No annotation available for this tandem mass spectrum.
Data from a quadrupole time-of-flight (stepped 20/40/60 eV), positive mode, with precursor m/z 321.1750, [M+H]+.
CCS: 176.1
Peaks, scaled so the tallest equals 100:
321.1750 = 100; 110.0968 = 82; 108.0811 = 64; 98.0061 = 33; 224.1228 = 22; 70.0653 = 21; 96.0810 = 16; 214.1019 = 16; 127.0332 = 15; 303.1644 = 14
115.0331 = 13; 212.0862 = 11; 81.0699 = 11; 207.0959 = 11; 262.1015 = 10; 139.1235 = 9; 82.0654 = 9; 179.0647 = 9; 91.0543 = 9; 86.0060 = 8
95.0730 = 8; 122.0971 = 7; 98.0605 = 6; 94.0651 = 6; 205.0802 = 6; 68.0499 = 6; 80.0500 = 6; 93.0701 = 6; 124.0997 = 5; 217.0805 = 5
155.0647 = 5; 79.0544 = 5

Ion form [M+H]+; neutral M computed as 321.1750 - 1.0073 = 320.1677.
27 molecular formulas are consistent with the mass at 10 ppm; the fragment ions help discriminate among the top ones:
C13H25FN4O2S -1.6 ppm, 91%
C16H24N4OS +2.0 ppm, 100%
C13H22F2N4O3 +5.4 ppm, 93%
C9H21FN10S +6.8 ppm, 96%
Since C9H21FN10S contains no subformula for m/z 303.1644, and C16H24N4OS yields C16H23N4S+, the latter is preferred.
Most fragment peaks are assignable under C16H24N4OS, so it is kept (+2.0 ppm, RDBE 7).
Key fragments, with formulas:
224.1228 C11H18N3S+, loss of C5H7NO
127.0332 C5H7N2S+, loss of C11H18N2O
110.0968 C7H12N+, loss of C9H13N3OS
108.0811 C7H10N+, loss of C9H15N3OS
98.0061 C4H4NS+, loss of C12H21N3O
96.0810 C6H10N+, loss of C10H15N3OS
70.0653 C4H8N+, loss of C12H17N3OS
Fragment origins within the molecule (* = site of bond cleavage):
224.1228 *N(Cc1nccs1)C1CC12CCNCC2
110.0968 *C1CC12CCNCC2
108.0811 *C1CC12CCNCC2
98.0061 *Cc1nccs1
Record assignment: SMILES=N1CCC2(CC1)CC2N(Cc1nccs1)C(=O)CNC1CC1; formula=C16H24N4OS
The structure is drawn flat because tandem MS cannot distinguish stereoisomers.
